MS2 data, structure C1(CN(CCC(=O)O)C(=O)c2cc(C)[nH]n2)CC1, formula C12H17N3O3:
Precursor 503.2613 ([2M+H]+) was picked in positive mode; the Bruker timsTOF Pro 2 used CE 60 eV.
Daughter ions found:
BEGIN PEAKS
252.136=35 "C12H18N3O3+";
180.077=217;
144.104=31 "C7H14NO2+";
138.067=601 "C6H8N3O+";
126.065=35;
109.040=1000 "C5H5N2O+";
84.081=91 "C5H10N+"
END PEAKS
CCS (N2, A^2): 215.9
